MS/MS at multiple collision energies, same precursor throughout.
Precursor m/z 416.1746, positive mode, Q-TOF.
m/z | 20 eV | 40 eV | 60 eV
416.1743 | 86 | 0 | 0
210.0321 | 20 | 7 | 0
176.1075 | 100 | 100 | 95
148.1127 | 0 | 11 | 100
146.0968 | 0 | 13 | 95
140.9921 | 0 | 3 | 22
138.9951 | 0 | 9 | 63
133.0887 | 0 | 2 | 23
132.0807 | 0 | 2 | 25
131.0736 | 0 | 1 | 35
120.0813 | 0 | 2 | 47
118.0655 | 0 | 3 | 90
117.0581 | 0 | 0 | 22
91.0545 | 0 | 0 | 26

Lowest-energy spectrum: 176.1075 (C11H14NO+) on top. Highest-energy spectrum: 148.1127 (C10H14N+) on top.
1. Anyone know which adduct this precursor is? [M+H]+
2. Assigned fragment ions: 210.0321 C10H9ClNO2+, 176.1075 C11H14NO+, 148.1127 C10H14N+, 146.0968 C10H12N+, 138.9951 C7H4ClO+, 133.0887 C9H11N+, 132.0807 C9H10N+, 131.0736 C9H9N+
3. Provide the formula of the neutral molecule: C22H26ClN3O3
4. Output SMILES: CN(Cc1ccccc1N1CCOCC1)C(=O)CCNC(=O)c1ccc(Cl)cc1
